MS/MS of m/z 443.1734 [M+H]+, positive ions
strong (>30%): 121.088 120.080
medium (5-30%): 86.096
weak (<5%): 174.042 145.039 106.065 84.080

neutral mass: 442.1675
candidate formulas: C22H29ClF2N2OS (+0.9 ppm), C26H18N8 (+1.5 ppm), C22H26N4O4S (-3.1 ppm), C27H26ClF3 (-3.1 ppm), C15H31F4N2O4PS (-3.9 ppm); 109 CHNOPSFCl formulas within 5 ppm
formula: C22H26N4O4S
fragments: 121.088 C8H11N+, 120.080 C8H10N+, 86.096 C5H12N+, 84.080 C5H10N+
diagnostic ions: 84.080 = tetrahydropyridinium (piperidine type)
rdbe: 12
smiles: Cc1ccc(N(C)S(=O)(=O)c2cc(-c3[nH]ncc3C(=O)N3CCCCC3)oc2C)cc1
name: N,2-DIMETHYL-N-(4-METHYLPHENYL)-5-[4-(PIPERIDINE-1-CARBONYL)-1H-PYRAZOL-5-YL]FURAN-3-SULFONAMIDE
instrument: Orbitrap ID-X
collision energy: NCE 60
